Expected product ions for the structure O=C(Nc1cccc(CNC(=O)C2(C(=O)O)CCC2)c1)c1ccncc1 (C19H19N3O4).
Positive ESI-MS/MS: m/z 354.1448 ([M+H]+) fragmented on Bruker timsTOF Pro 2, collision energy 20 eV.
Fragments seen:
m/z|интенсивность
211.0870|1000
310.1556|601
228.1142|438
354.1458|142
Collision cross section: 175.4
